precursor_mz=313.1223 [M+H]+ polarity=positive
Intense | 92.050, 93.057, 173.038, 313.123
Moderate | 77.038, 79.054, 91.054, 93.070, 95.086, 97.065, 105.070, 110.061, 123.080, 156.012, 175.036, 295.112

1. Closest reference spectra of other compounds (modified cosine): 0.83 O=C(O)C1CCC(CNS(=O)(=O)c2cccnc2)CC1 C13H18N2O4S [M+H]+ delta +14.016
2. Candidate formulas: C14H20N2O4S (+2.1 ppm), C12H25O5PS (-3.2 ppm), C12H17FN6OS (-5.9 ppm); 50 CHNOPSFCl formulas within 10 ppm
3. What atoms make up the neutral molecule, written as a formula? C14H20N2O4S
4. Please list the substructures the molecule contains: alcohol, sulfonamide, pyridine
5. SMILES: c1cc(C)ncc1S(=O)(=O)NC1CC(O)C12CCOCC2
6. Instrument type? Bruker timsTOF Pro 2
7. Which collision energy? 20/40/60 eV combined
8. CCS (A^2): 172.2
